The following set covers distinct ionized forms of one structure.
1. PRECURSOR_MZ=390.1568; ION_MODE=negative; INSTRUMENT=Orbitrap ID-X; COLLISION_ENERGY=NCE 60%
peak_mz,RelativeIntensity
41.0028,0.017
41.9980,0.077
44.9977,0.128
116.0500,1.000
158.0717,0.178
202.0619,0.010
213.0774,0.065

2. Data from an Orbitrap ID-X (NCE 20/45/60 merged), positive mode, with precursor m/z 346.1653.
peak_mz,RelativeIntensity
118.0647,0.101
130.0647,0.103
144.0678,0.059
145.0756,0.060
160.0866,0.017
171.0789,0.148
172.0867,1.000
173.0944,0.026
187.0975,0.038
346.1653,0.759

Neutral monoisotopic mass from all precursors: 345.1586 from 390.1568 as [M+HCOO]-, 345.1580 from 346.1653 as [M+H]+.
Anyone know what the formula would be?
C20H19N5O
Key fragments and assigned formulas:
from the [M+H]+ precursor, 172.0867 C10H10N3+, 171.0789 C10H9N3+, 145.0756 C9H9N2+, 130.0647 C9H8N+, 118.0647 C8H8N+
Resolved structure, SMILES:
Cn1nccc1-c1ccc(CNC(=O)Cn2ccc3ccccc32)cn1
